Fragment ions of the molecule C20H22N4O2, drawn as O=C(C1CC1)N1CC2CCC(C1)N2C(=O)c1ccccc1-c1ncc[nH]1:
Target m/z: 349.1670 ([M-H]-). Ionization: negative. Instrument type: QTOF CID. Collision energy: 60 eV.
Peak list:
{'143.062','100' C9H7N2- | '84.046','58' C4H6NO- | '168.056','57' C10H6N3- | '141.045','52' C9H5N2- | '169.041','17' C10H5N2O- | '102.035','8' C7H4N- | '98.062','8' C5H8NO- | '80.050','6' C5H6N- | '124.077','6' C7H10NO- | '110.059','5' | '170.049','3' C10H6N2O- | '91.029','3'}
Collision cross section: 183.8
